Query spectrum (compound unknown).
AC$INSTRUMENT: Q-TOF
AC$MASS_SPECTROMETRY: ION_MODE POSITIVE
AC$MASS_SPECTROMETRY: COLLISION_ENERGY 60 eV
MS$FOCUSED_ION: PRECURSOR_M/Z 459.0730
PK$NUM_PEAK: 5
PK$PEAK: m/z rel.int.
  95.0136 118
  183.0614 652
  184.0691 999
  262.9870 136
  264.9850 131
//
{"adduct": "[M+H]+", "formula": "C22H20BrFN2O3", "smiles": "O=C(CCCNC(=O)c1ccco1)NC(c1ccccc1)c1ccc(Br)cc1F"}
